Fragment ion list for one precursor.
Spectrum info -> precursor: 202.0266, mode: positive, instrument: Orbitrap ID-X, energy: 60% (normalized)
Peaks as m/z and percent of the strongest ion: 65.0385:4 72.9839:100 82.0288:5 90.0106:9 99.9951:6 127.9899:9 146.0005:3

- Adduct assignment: [M+H]+
- Which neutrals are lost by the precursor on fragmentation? C3H6O2 (C3H6O2 (methyl acetate or propionic acid)) to 127.9899
- Neutral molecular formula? C8H8ClNO3
- Structure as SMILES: CCOc1ccc(Cl)c(C(=O)O)n1
